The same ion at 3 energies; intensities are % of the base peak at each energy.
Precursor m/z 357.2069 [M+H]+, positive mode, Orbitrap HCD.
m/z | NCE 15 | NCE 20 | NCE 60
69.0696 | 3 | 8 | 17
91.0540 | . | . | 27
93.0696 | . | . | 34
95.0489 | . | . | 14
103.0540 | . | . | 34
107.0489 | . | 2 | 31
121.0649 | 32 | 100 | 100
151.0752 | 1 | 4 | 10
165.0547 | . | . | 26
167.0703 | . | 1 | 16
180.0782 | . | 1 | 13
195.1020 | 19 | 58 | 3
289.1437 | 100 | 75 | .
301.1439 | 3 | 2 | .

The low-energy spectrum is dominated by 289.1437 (C17H21O4+), the high-energy spectrum by 121.0649 (C8H9O+).
Question: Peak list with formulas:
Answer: 289.1437 C17H21O4+, 195.1020 C11H15O3+, 180.0782 C10H12O3+, 167.0703 C9H11O3+, 165.0547 C9H9O3+, 121.0649 C8H9O+, 107.0489 C7H7O+, 103.0540 C8H7+
Question: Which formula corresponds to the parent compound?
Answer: C22H28O4
Question: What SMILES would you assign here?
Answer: COc1cc(CCc2ccc(OCC=C(C)C)cc2)cc(OC)c1OC
